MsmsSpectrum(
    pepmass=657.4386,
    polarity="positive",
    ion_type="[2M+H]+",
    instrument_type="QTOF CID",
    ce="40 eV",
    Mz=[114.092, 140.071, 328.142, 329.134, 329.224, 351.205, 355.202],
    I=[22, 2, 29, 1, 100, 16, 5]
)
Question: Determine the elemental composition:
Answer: C20H28N2O2
Question: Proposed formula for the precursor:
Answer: C40H57N4O4+
Question: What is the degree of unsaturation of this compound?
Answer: 8
Question: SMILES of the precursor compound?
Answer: O=C(NCC1CCCCC1c1ccccc1)N1CC2COCC2C1
